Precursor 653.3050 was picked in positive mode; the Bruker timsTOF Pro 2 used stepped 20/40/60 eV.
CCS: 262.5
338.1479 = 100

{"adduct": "[2M+Na]+", "formula": "C17H21N3O3", "fragments": "338.1479 C17H21N3NaO3+", "rdbe": "9"}
